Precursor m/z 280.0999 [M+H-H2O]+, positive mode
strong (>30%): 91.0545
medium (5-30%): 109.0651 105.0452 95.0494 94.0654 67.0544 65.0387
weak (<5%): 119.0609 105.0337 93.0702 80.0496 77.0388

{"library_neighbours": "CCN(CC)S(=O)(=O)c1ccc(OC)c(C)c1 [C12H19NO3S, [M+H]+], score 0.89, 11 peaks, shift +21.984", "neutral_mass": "297.1035", "candidate_formulas": "C17H16ClN3 (-0.3 ppm), C14H19NO4S (-1.0 ppm), C8H20N5O3PS (+2.5 ppm), C11H17F2NO6 (+2.7 ppm); 15 CHNOPSFCl formulas within 5 ppm", "formula": "C14H19NO4S", "fragments": "109.0651 C7H9O+, 95.0494 C6H7O+, 94.0654 C6H8N+, 91.0545 C7H7+, 80.0496 C5H6N+, 77.0388 C6H5+, 67.0544 C5H7+, 65.0387 C5H5+", "name": "3-cyclopropyl-1-(2-methoxy-5-methylbenzenesulfonyl)azetidin-3-ol", "smiles": "COc1ccc(C)cc1S(=O)(=O)N1CC(O)(C2CC2)C1", "instrument": "Orbitrap ID-X", "collision_energy": "60% (normalized)"}
